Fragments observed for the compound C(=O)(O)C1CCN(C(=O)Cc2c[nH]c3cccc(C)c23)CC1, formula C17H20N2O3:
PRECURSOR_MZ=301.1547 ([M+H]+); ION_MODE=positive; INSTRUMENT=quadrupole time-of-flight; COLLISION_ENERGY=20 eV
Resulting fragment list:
301.155 100 C17H21N2O3+
144.081 55 C10H10N+
130.087 43 C6H12NO2+
172.076 5 C11H10NO+
112.076 4 C6H10NO+
156.066 4 C7H10NO3+
Collision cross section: 171.7
